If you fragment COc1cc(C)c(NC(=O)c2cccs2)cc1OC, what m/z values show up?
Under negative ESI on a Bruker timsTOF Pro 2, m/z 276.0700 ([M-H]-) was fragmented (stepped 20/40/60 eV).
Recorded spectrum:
strong (>30%): 82.996 [C4H3S-] 246.024 [C12H8NO3S-] 261.047 [C13H11NO3S-] 276.071 [C14H14NO3S-]
medium (5-30%): 134.025 162.021 262.057 [C13H12NO3S-]
weak (<5%): 162.014 200.016 228.010
